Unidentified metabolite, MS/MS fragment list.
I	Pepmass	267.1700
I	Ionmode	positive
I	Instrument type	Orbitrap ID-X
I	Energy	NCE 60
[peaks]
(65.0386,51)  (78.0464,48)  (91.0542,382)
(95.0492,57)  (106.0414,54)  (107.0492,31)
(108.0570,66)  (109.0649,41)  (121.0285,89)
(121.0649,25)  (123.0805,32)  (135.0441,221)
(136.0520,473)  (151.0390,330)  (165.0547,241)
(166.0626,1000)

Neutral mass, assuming [M+H]+: 267.1700 - 1.0073 = 266.1627 Da.
Neutral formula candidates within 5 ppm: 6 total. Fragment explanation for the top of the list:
C12H24F2N2S -0.4 ppm, 50%
C14H22N2O3 -1.2 ppm, 100%
C9H23ClN6O +2.0 ppm, 0%
C8H23N6O2P +2.7 ppm, 0%
C7H19FN8O2 +4.6 ppm, 29%
Anyone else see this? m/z 136.0520 fits C8H8O2+ from C14H22N2O3 but nothing from C12H24F2N2S.
Record: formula C14H22N2O3; mass accuracy -1.2 ppm; RDBE 5; chosen by fragment support.
Diagnostic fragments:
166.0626 C9H10O3+, loss of C5H13N2
165.0547 C9H9O3+, loss of C5H14N2
151.0390 C8H7O3+, loss of C6H16N2
136.0520 C8H8O2+, loss of C6H15N2O
135.0441 C8H7O2+, loss of C6H16N2O
121.0285 C7H5O2+, loss of C7H18N2O
108.0570 C7H8O+, loss of C7H15N2O2
106.0414 C7H6O+, loss of C7H17N2O2
91.0542 C7H7+, loss of C7H16N2O3; benzyl/tropylium
Each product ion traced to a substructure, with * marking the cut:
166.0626 *c1ccc(OC)c(OC)c1OC
165.0547 *c1ccc(OC)c(OC)c1OC
Class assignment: Phenylmethylamines
Structure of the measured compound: Trimetazidine, C14H22N2O3, COc1ccc(CN2CCNCC2)c(OC)c1OC.
